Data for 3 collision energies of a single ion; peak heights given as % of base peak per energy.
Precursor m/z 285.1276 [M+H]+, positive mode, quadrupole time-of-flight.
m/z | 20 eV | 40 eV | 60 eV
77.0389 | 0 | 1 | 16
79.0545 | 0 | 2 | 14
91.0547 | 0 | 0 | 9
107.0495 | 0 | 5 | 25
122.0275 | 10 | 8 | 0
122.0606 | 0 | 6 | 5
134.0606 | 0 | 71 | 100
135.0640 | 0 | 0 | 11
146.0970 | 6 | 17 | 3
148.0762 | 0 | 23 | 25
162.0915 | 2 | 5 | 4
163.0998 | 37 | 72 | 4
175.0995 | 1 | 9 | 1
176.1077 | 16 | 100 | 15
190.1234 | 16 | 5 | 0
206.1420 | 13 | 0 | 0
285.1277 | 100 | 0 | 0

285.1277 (C13H21N2O3S+) is most intense at low collision energy but is overtaken by 134.0606 (C8H8NO+) at high collision energy.
- What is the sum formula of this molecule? C13H20N2O3S
- Output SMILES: Cc1ccc2c(c1)OC(C)CN2CCNS(C)(=O)=O
